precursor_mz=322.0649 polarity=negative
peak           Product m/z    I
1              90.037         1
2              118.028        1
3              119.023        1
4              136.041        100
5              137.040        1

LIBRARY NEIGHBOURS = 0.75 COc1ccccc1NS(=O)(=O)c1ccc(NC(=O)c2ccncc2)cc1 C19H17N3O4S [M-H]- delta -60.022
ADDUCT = [M-H]-
FORMULA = C14H11F2N3O4
RDBE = 10
SMILES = O=C(Cc1ccccc1[N+](=O)[O-])Nc1ncccc1OC(F)F
NAME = N-[3-(difluoromethoxy)pyridin-2-yl]-2-(2-nitrophenyl)acetamide
INSTRUMENT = Bruker timsTOF Pro 2
COLLISION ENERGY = 20 eV
CCS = 166.3
